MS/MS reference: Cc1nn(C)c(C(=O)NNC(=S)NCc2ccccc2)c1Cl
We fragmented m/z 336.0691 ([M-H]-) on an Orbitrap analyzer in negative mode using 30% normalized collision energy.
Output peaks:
      m/z    Height
   57.009      0.09
   57.975      0.03
   71.978      0.06
  187.038      1.00
  211.026      0.04
  228.995      0.02
